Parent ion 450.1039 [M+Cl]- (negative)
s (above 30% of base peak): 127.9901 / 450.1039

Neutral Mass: 415.1333
Formula: C18H26ClN3O4S
Rdbe: 7
Groups: amide, sulfonamide, pyridine, piperidine, aryl chloride
Smiles: CS(=O)(=O)N1CCC(C(=O)N2CCC(COc3ccncc3Cl)CC2)CC1
Instrument: Orbitrap ID-X
Collision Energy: NCE 15%
